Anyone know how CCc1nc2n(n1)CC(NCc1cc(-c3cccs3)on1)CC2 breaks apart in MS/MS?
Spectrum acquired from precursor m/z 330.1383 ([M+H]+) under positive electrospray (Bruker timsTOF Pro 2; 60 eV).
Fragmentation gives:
TALL | 97.0111 / 110.9904 / 124.0874 [C6H10N3+] / 150.1029 [C8H12N3+]
MEDIUM | 68.0502 [C4H6N+] / 78.0343 / 95.0610 [C5H7N2+] / 98.0715 [C4H8N3+] / 109.0109 / 109.0640 / 110.0716 [C5H8N3+] / 111.0791 / 112.0870 [C5H10N3+] / 121.0111 / 133.0636 / 135.0796 / 136.0219 [C7H6NS+] / 136.0871 [C7H10N3+] / 148.0874 [C8H10N3+]
CCS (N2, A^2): 176.8
